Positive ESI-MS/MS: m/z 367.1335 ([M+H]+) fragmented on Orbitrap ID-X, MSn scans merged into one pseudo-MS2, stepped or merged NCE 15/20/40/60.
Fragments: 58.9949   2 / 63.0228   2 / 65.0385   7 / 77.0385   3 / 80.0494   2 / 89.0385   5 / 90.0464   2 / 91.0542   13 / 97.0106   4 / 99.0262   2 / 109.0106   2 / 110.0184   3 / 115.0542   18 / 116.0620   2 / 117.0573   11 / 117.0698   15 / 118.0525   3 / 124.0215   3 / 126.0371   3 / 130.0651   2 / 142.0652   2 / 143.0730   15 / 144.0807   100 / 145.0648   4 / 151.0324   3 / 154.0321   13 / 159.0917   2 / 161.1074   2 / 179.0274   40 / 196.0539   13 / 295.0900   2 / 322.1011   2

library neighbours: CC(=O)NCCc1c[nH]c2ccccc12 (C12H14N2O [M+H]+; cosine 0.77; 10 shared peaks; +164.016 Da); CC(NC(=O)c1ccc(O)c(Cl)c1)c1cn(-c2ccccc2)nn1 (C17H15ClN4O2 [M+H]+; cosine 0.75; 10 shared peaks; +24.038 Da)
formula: C18H18N6OS
diagnostic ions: 77.0385 = phenyl
class: Indoles
smiles: c12ccccc1c(CCNC(=O)c1c(-n3cnnn3)sc(C)c1C)c[nH]2
